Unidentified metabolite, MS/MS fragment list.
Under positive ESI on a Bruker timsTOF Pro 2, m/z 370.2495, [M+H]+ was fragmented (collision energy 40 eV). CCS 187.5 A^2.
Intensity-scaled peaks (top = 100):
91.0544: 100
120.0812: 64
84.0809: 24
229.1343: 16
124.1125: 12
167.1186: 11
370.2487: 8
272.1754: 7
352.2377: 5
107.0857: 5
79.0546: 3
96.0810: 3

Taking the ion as [M+H]+, the neutral mass is 370.2495 - 1.0073 = 369.2422 Da.
Neutral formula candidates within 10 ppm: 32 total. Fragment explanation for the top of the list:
C22H31N3O2 +1.6 ppm, 100%
C17H32ClN7 +3.9 ppm, 95%
C18H27N9 +8.9 ppm, 98%
NOTE: C22H31N3O2 and C18H27N9 tie on coverage -> reporting C22H31N3O2 (+1.6 ppm, RDBE 9)
Top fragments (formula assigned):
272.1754 C16H22N3O+, loss of C6H10O
229.1343 C14H17N2O+, loss of C8H15NO
167.1186 C9H15N2O+, loss of C13H17NO
124.1125 C8H14N+, loss of C14H18N2O2
120.0812 C8H10N+, loss of C14H22N2O2
91.0544 C7H7+, loss of C15H25N3O2; benzyl/tropylium
84.0809 C5H10N+, loss of C17H22N2O2; tetrahydropyridinium (piperidine type)
Assigned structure CC1(O)CC2CC1CC2NC(=O)NC1C2CCC1N(Cc1ccccc1)C2; molecular formula C22H31N3O2.
